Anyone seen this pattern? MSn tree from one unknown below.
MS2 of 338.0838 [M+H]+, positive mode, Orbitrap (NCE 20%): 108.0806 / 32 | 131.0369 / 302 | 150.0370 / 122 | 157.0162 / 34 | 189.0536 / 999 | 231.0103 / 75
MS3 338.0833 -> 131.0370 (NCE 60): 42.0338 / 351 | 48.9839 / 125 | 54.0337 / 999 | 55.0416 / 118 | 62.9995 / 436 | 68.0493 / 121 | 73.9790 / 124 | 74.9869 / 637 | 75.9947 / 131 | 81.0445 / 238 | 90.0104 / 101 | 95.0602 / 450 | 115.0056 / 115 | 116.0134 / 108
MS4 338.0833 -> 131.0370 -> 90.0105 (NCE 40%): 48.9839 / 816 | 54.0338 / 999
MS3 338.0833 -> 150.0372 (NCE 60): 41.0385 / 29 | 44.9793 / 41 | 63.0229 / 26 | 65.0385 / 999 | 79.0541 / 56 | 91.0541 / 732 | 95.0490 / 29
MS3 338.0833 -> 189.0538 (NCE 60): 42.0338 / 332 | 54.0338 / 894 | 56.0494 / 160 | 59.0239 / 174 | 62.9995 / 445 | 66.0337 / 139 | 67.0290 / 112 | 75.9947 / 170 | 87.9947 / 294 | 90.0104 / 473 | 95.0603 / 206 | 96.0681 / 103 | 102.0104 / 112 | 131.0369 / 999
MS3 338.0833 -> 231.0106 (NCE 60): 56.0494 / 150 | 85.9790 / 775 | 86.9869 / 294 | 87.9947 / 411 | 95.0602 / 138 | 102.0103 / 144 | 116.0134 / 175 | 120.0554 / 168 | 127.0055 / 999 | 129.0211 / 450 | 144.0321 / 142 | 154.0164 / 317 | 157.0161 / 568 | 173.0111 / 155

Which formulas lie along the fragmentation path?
C14H17ClN5OS+ -(C9H9N3OS)-> C5H8ClN2+ -(C2H3N)-> C3H5ClN+
C14H17ClN5OS+ -(C6H9ClN4O)-> C8H8NS+
C14H17ClN5OS+ -(C8H7NS)-> C6H10ClN4O+
C14H17ClN5OS+ -(C7H9N)-> C7H8ClN4OS+
{"formula": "C14H16ClN5OS", "smiles": "C(=S)(NNC(=O)c1c(Cl)c(C)nn1C)Nc1ccc(C)cc1"}
